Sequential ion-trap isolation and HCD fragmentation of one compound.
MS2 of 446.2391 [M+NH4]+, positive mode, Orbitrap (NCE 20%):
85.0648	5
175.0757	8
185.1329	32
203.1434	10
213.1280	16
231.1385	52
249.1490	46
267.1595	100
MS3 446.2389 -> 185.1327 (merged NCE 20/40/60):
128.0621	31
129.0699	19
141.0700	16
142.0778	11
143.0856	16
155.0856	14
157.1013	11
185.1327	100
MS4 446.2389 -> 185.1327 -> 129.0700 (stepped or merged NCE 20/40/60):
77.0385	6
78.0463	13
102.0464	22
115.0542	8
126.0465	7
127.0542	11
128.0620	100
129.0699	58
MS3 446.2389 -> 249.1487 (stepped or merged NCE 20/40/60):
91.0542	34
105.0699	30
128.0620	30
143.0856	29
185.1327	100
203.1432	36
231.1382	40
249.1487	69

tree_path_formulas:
C21H36NO9+ -(C7H19NO9)-> C14H17+ -(C4H8)-> C10H9+
C21H36NO9+ -(C6H15NO6)-> C15H21O3+
1. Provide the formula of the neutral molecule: C21H32O9
2. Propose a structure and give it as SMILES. C=C1C(=O)OC2CC(C)=C(C(C)CCCOC3OC(CO)C(O)C(O)C3O)C(O)C12
